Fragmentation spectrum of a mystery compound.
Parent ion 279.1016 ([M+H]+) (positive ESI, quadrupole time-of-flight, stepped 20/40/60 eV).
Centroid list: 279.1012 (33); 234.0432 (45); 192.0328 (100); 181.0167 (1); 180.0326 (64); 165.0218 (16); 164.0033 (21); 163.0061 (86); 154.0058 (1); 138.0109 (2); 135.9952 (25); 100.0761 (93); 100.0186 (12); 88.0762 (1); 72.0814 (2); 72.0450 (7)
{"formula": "C13H15ClN4O", "smiles": "CN(C)C(=O)CCNc1cnc2cc(Cl)ccc2n1"}
